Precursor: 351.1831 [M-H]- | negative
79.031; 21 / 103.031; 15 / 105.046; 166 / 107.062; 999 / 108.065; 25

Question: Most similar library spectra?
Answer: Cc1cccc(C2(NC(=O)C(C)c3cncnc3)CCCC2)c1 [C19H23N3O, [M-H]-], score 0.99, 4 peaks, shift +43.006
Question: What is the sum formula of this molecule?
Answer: C20H24N4O2
Question: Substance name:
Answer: N-[1-(4-methylbenzoyl)piperidin-4-yl]-2-(pyrimidin-5-yl)propanamide
Question: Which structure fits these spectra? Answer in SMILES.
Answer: Cc1ccc(C(=O)N2CCC(NC(=O)C(C)c3cncnc3)CC2)cc1
Question: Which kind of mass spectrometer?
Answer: Bruker timsTOF Pro 2
Question: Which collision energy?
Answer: 40 eV
Question: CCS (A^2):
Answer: 195.5
